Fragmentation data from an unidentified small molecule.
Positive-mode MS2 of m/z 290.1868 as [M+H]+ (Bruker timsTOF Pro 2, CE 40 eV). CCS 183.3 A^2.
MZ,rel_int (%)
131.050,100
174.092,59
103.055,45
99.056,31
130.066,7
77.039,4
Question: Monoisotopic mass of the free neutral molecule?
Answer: 289.1790
Question: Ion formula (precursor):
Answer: C16H24N3O2+
Question: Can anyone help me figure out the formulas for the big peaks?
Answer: 174.092 C11H12NO+, 131.050 C9H7O+, 103.055 C8H7+
Question: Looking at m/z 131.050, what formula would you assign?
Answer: C9H7O+
Question: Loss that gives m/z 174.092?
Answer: C5H12N2O
Question: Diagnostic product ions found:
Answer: 77.039 = phenyl
Question: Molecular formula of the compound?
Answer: C16H23N3O2
Question: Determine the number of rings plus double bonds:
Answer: 7
Question: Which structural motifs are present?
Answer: amide; lactam; tertiary amine; benzene ring
Question: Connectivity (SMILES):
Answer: CCCNC(=O)CN1CCNC(=O)CC1c1ccccc1
